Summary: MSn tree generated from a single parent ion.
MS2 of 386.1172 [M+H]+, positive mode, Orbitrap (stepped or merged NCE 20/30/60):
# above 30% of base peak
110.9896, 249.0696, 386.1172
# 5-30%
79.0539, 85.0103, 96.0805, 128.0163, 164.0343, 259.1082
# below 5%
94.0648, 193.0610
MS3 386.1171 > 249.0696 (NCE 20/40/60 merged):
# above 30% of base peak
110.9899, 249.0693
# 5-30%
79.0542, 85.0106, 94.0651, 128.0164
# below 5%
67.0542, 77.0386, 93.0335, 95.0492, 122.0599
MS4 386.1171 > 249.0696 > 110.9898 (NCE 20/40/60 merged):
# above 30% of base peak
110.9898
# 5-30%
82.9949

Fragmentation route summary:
C19H20N3O4S+ -(C7H7NO2)-> C12H13N2O2S+ -(C7H10N2O)-> C5H3OS+
1. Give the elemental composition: C19H19N3O4S
2. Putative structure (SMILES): O=C(NC1CC2CC1N(C(=O)Nc1ccc3c(c1)OCO3)C2)c1cccs1
